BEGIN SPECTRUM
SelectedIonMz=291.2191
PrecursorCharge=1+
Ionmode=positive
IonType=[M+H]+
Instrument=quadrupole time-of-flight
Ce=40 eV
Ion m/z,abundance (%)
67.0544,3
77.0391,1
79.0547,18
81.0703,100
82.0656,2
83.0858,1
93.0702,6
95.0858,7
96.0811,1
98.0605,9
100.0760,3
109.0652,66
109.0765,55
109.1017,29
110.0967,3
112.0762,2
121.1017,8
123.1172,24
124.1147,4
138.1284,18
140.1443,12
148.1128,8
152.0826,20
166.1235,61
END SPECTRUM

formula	C16H26N4O
groups	urea, pyrrolidine, pyrazole
smiles	CC1CN(C(=O)NCCc2cnn(C)c2)C2CCCCC12
